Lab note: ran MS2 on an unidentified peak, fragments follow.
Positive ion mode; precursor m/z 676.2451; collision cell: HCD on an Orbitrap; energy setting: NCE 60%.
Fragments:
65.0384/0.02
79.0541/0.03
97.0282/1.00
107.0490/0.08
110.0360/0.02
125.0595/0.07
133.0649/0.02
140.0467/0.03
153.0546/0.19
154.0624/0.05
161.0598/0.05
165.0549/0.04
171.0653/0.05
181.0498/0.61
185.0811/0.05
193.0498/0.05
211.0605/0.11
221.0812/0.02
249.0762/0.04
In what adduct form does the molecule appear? [M+NH4]+
Neutral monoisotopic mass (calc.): 658.2109
Ion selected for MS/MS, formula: C29H42NO17+
Deduce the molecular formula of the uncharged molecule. C29H38O17
Which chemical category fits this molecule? Tannins / Hydrolyzable tannins
Please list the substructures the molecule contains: ester, phenol, alcohol, methoxy, glycoside, benzene ring
In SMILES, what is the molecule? COc1cc(C(=O)OCC2(O)COC(OCC3OC(Oc4c(OC)cc(CO)cc4OC)C(O)C(O)C3O)C2O)cc(OC)c1O
